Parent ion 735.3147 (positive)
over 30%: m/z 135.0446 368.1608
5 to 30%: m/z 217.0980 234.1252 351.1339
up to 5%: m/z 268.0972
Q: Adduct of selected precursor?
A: [2M+H]+
Q: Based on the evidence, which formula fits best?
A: C20H21N3O4
Q: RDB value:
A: 12
Q: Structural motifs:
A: amide; lactam; phenol; benzene ring; piperazine
Q: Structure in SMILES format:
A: Cc1ccc(O)c(C(=O)NCc2ccc(C(=O)N3CCNC(=O)C3)cc2)c1
Q: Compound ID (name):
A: 2-hydroxy-5-methyl-N-{[4-(3-oxopiperazine-1-carbonyl)phenyl]methyl}benzamide
Q: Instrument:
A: Bruker timsTOF Pro 2
Q: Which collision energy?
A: 20/40/60 eV combined
Q: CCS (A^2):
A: 247.0
